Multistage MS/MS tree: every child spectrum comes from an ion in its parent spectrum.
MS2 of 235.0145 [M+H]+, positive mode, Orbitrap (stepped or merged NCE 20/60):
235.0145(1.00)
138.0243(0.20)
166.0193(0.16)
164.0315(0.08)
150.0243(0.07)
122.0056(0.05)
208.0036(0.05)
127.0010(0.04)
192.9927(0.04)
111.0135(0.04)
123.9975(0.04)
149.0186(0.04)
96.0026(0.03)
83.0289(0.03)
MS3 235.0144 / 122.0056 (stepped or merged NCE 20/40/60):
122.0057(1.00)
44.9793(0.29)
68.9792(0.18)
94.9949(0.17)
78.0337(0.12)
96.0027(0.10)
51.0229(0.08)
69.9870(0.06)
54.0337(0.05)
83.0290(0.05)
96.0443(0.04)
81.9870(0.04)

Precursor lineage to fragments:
C8H6F3N2OS+, minus C2H2F3NO gives C6H4NS+
Q: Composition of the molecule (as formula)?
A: C8H5F3N2OS
Q: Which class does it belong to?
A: Organoheterocyclic compounds / Benzothiazoles
Q: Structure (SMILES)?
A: Nc1nc2ccc(OC(F)(F)F)cc2s1
Q: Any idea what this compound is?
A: riluzole
